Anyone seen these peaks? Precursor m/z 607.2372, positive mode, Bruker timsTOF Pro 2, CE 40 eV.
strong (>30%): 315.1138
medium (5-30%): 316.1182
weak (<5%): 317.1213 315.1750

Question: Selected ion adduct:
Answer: [2M+Na]+
Question: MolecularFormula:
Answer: C15H20N2O2S
